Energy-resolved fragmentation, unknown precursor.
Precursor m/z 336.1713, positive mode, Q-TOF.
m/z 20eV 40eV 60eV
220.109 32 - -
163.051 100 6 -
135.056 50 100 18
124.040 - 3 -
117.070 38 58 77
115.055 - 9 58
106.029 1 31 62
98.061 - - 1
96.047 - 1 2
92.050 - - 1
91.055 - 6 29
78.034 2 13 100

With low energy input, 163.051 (C8H7N2O2+) is the prominent product ion; with high energy input, 78.034 (C5H4N+) is.
Which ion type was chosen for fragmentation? [M+H]+
Write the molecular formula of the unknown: C20H21N3O2
Structure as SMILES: O=C(NCC(=O)N(C1CC1)C1CCc2ccccc21)c1ccccn1
Known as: N-cyclopropyl-N-(2,3-dihydro-1H-inden-1-yl)-2-[(pyridin-2-yl)formamido]acetamide
